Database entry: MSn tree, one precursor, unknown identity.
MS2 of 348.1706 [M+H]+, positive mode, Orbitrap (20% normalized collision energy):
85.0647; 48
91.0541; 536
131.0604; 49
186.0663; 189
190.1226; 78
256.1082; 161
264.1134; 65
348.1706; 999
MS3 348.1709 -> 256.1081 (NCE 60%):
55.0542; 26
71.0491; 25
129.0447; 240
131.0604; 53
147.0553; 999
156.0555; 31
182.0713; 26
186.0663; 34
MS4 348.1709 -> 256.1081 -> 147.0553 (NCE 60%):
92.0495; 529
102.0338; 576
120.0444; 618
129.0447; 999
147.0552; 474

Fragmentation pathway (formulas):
C21H22N3O2+ -(C7H8)-> C14H14N3O2+
Formula	C21H21N3O2
Smiles	O=C(c1nccc2cccnc12)N(Cc1ccccc1)CC1CCCO1
